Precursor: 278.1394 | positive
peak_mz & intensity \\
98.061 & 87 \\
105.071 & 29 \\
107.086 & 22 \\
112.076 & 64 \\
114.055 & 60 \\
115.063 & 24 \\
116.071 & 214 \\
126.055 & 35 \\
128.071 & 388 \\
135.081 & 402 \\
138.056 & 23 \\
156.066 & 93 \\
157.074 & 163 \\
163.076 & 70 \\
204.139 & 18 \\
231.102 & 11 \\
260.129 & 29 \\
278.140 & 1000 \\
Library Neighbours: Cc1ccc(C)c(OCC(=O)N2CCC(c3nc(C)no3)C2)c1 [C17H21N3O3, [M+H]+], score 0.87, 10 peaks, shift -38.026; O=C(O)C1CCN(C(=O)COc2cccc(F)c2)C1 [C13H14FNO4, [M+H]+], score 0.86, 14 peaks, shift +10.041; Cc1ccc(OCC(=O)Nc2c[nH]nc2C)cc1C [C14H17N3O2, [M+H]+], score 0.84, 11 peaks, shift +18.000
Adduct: [M+H]+
Formula: C15H19NO4
Fragments: 157.074 C7H11NO3+, 156.066 C7H10NO3+, 135.081 C9H11O+, 128.071 C6H10NO2+, 116.071 C5H10NO2+
Rdbe: 7
Smiles: Cc1ccc(OCC(=O)N2CCC(C(=O)O)C2)cc1C
Instrument: Bruker timsTOF Pro 2
Collision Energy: 20 eV
Ccs: 169.9
